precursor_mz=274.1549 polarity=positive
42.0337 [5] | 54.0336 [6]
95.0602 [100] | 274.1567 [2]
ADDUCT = [M+H]+
FORMULA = C15H19N3O2
FRAGMENTS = 95.0602 C5H7N2+, 54.0336 C3H4N+, 42.0337 C2H4N+
RDBE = 8
SMILES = O=C(O)C(c1ccccc1C)N(C)Cc1cnn(C)c1
INSTRUMENT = Orbitrap ID-X
COLLISION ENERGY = stepped or merged NCE 15/20/60
